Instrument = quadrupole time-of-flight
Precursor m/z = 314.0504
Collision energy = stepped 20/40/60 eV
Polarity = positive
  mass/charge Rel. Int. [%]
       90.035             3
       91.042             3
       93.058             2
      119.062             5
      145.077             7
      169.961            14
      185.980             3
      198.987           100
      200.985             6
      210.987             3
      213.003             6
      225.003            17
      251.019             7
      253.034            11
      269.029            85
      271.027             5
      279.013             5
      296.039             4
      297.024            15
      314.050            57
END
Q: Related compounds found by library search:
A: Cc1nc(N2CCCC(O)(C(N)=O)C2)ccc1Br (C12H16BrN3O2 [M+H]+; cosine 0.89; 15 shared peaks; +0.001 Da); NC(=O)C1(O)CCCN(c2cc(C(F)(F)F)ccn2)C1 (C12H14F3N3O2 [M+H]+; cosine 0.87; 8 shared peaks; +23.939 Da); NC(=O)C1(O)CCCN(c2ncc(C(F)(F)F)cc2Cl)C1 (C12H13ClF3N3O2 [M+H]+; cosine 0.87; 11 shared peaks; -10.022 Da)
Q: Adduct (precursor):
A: [M+H]+
Q: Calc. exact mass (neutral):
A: 313.0426
Q: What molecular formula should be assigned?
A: C12H16BrN3O2
Q: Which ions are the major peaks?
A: 297.024 C12H14BrN2O2+; 269.029 C11H14BrN2O+; 253.034 C11H14BrN2+; 251.019 C11H12BrN2+; 225.003 C9H10BrN2+; 198.987 C7H8BrN2+; 169.961 C6H5BrN+; 145.077 C9H9N2+
Q: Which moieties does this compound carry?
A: amide; alcohol; pyridine; piperidine; aryl bromide
Q: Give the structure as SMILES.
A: Cc1cnc(N2CCCC(O)(C(N)=O)C2)c(Br)c1
